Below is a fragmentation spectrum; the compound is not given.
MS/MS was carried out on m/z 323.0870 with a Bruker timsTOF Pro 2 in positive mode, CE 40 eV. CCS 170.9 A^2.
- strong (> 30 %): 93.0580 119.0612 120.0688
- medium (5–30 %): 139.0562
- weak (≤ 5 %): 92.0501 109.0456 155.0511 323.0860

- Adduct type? [M+H]+
- What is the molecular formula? C15H15FN2O3S
- What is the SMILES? COc1ccc(S(=O)(=O)N2CCc3cnccc32)c(C)c1F
